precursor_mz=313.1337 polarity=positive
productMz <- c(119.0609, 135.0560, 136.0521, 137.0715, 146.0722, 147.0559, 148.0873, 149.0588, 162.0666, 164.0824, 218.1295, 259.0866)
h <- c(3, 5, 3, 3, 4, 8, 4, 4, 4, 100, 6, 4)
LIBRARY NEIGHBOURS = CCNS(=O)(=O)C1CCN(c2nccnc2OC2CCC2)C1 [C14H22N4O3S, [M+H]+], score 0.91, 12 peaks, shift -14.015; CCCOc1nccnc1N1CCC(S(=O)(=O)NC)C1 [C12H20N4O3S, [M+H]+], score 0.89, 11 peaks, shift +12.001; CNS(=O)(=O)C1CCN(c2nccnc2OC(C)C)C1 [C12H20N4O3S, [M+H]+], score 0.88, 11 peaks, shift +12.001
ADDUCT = [M+H]+
CANDIDATE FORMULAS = C13H20N4O3S (+2.6 ppm), C18H17FN2O2 (-3.1 ppm), C11H22F2N4S2 (+3.3 ppm), C20H21ClO (-5.3 ppm); 40 CHNOPSFCl formulas within 10 ppm
FORMULA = C13H20N4O3S
FRAGMENTS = 218.1295 C12H16N3O+, 164.0824 C8H10N3O+, 147.0559 C8H7N2O+
SMILES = CNS(=O)(=O)C1CCN(c2nccnc2OC2CCC2)C1
INSTRUMENT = Bruker timsTOF Pro 2
COLLISION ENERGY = 40 eV
CCS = 170.1
